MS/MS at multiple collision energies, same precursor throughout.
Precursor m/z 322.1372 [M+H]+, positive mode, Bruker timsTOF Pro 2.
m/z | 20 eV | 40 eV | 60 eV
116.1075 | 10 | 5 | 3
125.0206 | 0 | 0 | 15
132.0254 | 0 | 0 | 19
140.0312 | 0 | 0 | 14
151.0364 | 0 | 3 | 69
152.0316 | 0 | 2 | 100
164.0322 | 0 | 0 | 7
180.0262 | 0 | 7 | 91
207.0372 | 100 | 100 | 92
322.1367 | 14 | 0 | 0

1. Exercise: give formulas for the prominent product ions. 207.0372 C10H5F2N2O+; 116.1075 C6H14NO+
2. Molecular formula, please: C16H17F2N3O2
3. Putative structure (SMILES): CC1COCCN(C(=O)c2c[nH]nc2-c2c(F)cccc2F)C1
